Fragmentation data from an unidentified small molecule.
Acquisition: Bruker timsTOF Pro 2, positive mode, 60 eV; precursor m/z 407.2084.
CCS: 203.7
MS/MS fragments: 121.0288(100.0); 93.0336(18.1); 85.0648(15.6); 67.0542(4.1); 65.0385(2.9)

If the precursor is [M+H]+, then M = 407.2084 - 1.0073 = 406.2011 Da.
Of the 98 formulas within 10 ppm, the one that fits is C23H26N4O3 (+1.6 ppm, RDBE 13).
Consistent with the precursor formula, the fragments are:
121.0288 C7H5O2+, loss of C16H22N4O
93.0336 C6H5O+, loss of C17H22N4O2
85.0648 C5H9O+, loss of C18H18N4O2
67.0542 C5H7+, loss of C18H20N4O3
Explained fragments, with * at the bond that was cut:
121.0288 *Oc1ccc(C(*)=O)cc1
93.0336 *Oc1ccc(*)cc1
85.0648 *CC1CCCO1
Correct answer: O=C(c1ccc(OCC2CCCO2)cc1)N1CCC(c2nnc3ccccn23)CC1 with formula C23H26N4O3
